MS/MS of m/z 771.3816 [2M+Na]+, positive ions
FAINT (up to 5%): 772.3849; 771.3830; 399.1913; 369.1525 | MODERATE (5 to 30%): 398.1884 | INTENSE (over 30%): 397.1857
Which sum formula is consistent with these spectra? C19H26N4O4. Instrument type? Bruker timsTOF Pro 2. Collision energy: stepped 20/40/60 eV. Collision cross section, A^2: 279.5.
